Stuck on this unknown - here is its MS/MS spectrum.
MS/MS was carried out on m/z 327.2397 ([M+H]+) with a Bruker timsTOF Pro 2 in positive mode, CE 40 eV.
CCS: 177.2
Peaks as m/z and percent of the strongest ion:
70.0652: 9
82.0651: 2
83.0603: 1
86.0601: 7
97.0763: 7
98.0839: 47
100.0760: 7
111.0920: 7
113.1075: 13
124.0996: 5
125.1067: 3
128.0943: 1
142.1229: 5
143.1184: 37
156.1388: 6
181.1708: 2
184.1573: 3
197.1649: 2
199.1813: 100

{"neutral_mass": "326.2318", "precursor_ion": "C16H31N4O3+", "fragments": "199.1813 C11H23N2O+, 143.1184 C7H15N2O+, 98.0839 C5H10N2+", "formula": "C16H30N4O3", "rdbe": "4", "groups": "alcohol; methoxy; tertiary amine; piperazine", "smiles": "COCCc1noc(CN2CCN(CC(O)C(C)(C)C)CC2)n1", "name": "1-(4-{[3-(2-methoxyethyl)-1,2,4-oxadiazol-5-yl]methyl}piperazin-1-yl)-3,3-dimethylbutan-2-ol"}
